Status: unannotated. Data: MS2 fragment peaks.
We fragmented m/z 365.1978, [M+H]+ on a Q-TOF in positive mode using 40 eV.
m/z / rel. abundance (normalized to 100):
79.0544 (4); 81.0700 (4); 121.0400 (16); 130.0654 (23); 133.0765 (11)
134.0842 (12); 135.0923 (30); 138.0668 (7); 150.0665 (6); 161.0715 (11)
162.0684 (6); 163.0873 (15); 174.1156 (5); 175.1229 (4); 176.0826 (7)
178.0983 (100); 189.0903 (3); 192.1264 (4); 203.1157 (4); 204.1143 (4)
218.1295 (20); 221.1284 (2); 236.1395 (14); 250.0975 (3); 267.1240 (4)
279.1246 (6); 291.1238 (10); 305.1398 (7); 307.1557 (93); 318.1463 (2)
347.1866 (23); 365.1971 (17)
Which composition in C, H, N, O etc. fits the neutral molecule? C21H24N4O2
Candidate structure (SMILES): CC1CN(c2ccc(C(=O)NC(C)c3ccc(C#N)cc3)cn2)CC(C)O1
